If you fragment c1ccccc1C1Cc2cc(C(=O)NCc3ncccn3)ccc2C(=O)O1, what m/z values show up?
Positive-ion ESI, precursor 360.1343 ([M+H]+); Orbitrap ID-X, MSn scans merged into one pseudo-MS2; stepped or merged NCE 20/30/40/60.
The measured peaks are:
89.0386 ... 19 C7H5+
117.0334 ... 8 C8H5O+
150.0464 ... 6
152.0621 ... 18
165.0700 ... 13 C13H9+
167.0855 ... 14 C13H11+
169.0649 ... 4
176.0622 ... 20 C14H8+
177.0700 ... 16 C14H9+
178.0777 ... 46 C14H10+
179.0856 ... 12 C14H11+
195.0804 ... 6 C14H11O+
205.0649 ... 7 C15H9O+
251.0704 ... 100 C16H11O3+
342.1235 ... 10 C21H16N3O2+
360.1337 ... 13 C21H18N3O3+
